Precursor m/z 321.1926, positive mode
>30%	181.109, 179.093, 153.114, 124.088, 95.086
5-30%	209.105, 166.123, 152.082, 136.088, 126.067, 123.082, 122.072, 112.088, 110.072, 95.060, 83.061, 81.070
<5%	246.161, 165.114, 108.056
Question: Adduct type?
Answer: [M+H]+
Question: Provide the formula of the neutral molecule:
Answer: C16H24N4O3
Question: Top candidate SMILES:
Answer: Cn1cc(N2CCN(C(=O)C(O)C3CCCCC3)CC2=O)cn1
Question: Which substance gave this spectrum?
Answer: 4-(2-cyclohexyl-2-hydroxyacetyl)-1-(1-methyl-1H-pyrazol-4-yl)piperazin-2-one
Question: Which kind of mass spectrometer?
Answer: Bruker timsTOF Pro 2
Question: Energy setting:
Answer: 40 eV
Question: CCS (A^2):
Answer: 187.3
